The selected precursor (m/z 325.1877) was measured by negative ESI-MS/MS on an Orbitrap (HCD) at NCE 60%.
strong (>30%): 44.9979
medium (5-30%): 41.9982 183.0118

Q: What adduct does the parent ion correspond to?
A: [M+HCOO]-
Q: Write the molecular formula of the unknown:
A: C14H24N4O2
Q: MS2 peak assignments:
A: 41.9982 CNO-
Q: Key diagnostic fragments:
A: 41.9982 = cyanate
Q: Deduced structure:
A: CCc1nn(C)cc1NC(=O)NCC1(O)CCCCC1
